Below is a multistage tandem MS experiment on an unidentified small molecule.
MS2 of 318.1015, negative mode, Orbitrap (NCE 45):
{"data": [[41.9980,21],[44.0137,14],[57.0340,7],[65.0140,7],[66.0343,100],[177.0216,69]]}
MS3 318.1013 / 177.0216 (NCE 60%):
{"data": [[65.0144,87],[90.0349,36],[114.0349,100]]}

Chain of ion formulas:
C16H17ClN3O2-, minus C7H11NO2 gives C9H6ClN2-
Question: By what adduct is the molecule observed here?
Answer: [M-H]-
Question: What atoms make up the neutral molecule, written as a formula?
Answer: C16H18ClN3O2
Question: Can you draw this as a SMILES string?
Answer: CC1COCCN(C(=O)c2cc(-c3ccccc3Cl)n[nH]2)C1
